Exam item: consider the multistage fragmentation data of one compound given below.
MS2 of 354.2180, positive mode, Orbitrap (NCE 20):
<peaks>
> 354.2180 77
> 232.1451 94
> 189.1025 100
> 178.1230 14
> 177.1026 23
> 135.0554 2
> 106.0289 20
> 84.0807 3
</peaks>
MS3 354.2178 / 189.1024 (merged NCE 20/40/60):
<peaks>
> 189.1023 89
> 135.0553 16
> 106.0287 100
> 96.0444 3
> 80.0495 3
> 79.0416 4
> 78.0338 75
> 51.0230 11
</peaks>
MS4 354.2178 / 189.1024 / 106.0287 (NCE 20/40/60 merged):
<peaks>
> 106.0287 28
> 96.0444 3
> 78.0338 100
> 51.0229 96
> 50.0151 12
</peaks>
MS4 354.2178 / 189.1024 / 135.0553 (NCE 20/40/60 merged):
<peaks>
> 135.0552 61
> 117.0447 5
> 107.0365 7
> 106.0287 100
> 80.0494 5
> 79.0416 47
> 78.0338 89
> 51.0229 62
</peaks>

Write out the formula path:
C21H28N3O2+, minus C10H15NO gives C11H13N2O+, minus C5H9N gives C6H4NO+
C21H28N3O2+, minus C10H15NO gives C11H13N2O+, minus C4H6 gives C7H7N2O+
1. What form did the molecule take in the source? [M+H]+
2. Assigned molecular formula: C21H27N3O2
3. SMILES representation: Cc1ccc(C)c(OCCNC2CCN(C(=O)c3ccncc3)CC2)c1
